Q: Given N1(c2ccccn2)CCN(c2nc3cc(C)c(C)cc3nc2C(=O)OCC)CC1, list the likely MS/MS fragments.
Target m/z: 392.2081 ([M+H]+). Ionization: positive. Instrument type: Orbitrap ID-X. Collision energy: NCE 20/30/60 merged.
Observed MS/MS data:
m/z 392.2075  100; 346.1657  45; 328.1553  13; 272.1393  44; 252.1130  17; 200.1180  24; 198.1023  19; 121.0758  80
